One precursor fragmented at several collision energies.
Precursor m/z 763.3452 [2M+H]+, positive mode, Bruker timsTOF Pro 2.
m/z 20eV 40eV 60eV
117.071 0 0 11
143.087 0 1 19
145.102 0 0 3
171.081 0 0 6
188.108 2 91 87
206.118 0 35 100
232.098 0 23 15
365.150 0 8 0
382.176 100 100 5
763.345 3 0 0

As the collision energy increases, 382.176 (C21H24N3O4+) gives way to 206.118 (C12H16NO2+) as the dominant ion.
Q: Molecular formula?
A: C21H23N3O4
Q: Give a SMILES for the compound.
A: NC(=O)c1ccc(CNC(=O)N2CCC(c3ccccc3C(=O)O)CC2)cc1
